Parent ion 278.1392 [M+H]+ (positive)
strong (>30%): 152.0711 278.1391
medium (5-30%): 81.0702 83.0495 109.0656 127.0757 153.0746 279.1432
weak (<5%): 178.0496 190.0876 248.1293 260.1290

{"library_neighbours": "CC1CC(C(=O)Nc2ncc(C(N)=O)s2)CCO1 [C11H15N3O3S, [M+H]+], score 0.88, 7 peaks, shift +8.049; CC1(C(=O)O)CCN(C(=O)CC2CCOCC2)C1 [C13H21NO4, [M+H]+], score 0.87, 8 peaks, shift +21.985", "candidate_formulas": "C15H19NO4 (+1.9 ppm), C10H19F4NO3 (+6.6 ppm), C13H16FN5O (-7.1 ppm), C6H18F3N7S (+8.2 ppm); 15 CHNOPSFCl formulas within 10 ppm", "formula": "C15H19NO4", "fragments": "152.0711 C8H10NO2+; 127.0757 C7H11O2+; 83.0495 C5H7O+", "smiles": "O=C(CCC1CCOC1)Nc1cccc2c1OCCO2", "instrument": "Bruker timsTOF Pro 2", "collision_energy": "20 eV", "ccs": "164.9"}
